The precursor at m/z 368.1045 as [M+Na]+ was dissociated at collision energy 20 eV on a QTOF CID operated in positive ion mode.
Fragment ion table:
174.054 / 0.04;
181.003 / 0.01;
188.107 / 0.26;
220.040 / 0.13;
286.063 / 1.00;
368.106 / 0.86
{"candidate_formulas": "C17H16F5NO (+0.2 ppm), C11H25Cl2N5OS (-1.2 ppm), C17H19N3O3S (+1.6 ppm), C13H25ClFNO4S (-7.0 ppm); 73 CHNOPSFCl formulas within 10 ppm", "formula": "C17H19N3O3S", "fragments": "286.063 C12H13N3NaO2S+", "smiles": "COc1ccc(-c2noc(C3CSCN3C(=O)C3CCC3)n2)cc1"}
